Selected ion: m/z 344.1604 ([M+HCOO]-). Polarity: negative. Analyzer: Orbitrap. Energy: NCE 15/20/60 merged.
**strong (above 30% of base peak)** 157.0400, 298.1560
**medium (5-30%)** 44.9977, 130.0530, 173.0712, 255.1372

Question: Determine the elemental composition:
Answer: C17H21N3O2
Question: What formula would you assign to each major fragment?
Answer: 298.1560 C17H20N3O2-, 173.0712 C10H9N2O-, 157.0400 C9H5N2O-, 130.0530 C8H6N2-
Question: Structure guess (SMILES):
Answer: Cc1ncc(-c2ccc(NC(=O)CCC3CCNC3)cc2)o1
